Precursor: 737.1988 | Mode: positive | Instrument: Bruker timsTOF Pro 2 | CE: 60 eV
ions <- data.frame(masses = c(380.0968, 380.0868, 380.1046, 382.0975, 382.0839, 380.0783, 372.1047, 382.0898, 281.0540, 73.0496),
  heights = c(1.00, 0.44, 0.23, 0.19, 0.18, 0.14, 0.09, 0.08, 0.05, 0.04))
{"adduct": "[2M+Na]+", "neutral_mass": "357.1044", "formula": "C19H17ClFN3O"}
